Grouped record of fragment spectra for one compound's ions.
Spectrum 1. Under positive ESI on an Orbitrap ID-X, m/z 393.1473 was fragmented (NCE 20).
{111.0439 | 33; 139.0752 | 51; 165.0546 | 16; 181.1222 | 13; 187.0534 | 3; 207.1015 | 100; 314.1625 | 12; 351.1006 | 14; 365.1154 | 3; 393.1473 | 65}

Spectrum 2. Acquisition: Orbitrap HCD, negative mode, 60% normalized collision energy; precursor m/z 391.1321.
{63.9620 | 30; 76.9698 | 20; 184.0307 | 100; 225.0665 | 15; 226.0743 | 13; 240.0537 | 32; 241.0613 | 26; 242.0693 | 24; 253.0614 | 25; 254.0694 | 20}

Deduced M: 392.1400 from 393.1473 as [M+H]+; 392.1394 from 391.1321 as [M-H]-.
1. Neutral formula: C19H24N2O5S
2. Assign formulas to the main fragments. from the [M-H]- precursor, 184.0307 C7H8N2O2S-; 76.9698 CHO2S-; 63.9620 O2S-
3. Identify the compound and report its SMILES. CCCOc1ccc(C(=O)Nc2cccc(NS(C)(=O)=O)c2)cc1OCC
